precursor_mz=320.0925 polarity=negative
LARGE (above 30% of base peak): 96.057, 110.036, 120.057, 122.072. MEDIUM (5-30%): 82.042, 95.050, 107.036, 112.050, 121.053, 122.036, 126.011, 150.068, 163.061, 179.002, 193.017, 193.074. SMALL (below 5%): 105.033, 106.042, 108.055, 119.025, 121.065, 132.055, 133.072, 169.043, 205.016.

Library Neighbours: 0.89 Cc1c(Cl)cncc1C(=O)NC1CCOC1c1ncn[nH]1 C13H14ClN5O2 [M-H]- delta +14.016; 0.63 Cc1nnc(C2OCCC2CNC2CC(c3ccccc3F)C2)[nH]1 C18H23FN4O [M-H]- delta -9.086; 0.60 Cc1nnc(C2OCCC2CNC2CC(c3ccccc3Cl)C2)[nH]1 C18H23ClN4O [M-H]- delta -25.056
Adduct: [M-H]-
Formula: C14H16ClN5O2
Fragments: 193.017 C9H6ClN2O-; 163.061 C7H7N4O-; 150.068 C7H8N3O-; 122.072 C6H8N3-; 120.057 C6H6N3-; 110.036 C4H4N3O-; 96.057 C4H6N3-; 82.042 C3H4N3-
Smiles: Cc1n[nH]c(C2OCCC2NC(=O)c2cncc(Cl)c2C)n1
Instrument: Bruker timsTOF Pro 2
Collision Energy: 60 eV
Ccs: 173.3
